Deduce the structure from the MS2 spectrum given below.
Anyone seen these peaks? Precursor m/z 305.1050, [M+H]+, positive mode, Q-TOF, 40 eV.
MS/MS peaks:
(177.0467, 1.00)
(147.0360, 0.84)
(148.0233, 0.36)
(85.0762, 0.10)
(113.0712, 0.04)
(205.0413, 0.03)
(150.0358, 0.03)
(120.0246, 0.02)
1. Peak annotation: 205.0413 C10H6FN2O2+; 177.0467 C9H6FN2O+; 147.0360 C8H4FN2+; 113.0712 C5H9N2O+; 85.0762 C4H9N2+
2. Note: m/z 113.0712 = C5H9N2O+
3. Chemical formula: C14H13FN4O3
4. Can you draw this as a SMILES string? N1(C(=O)Cn2cnc3c(F)cccc3c2=O)CCNC(=O)C1
